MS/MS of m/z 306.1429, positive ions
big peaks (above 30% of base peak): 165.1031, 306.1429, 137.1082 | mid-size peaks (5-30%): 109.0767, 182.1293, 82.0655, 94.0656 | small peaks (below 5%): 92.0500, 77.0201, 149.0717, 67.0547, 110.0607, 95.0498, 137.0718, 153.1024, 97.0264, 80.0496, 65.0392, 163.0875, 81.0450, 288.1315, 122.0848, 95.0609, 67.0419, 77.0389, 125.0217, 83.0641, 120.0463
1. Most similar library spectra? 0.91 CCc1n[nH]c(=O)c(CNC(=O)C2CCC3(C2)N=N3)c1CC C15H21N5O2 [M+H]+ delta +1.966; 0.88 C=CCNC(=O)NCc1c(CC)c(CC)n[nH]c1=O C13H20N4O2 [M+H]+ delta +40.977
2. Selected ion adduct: [M+H]+
3. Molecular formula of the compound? C13H18F3N3O2
4. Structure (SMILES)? CC(C(=O)NCc1c(CC)c(CC)n[nH]c1=O)C(F)(F)F
5. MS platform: Bruker timsTOF Pro 2
6. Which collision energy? 20/40/60 eV combined
7. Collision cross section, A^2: 163.4
